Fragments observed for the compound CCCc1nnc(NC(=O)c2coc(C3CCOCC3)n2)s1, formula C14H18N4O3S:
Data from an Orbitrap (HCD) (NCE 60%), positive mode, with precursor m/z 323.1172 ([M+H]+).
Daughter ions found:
strong (>30%): 67.0541 [C5H7+] 79.0541 94.0650 [C6H8N+] 96.0806 [C6H10N+] 106.0650 [C7H8N+] 122.0600 [C7H8NO+] 124.0756 [C7H10NO+] 134.0600 [C8H8NO+] 150.0550 [C8H8NO2+] 152.0707 [C8H10NO2+]
medium (5-30%): 43.0178 [C2H3O+] 57.0698 [C4H9+] 68.0493 [C4H6N+] 82.0650 [C5H8N+] 87.0010 [C2H3N2S+] 95.0490 123.0677 [C7H9NO+] 170.0385 [C6H8N3OS+] 198.0764 211.0652 [C8H11N4OS+]
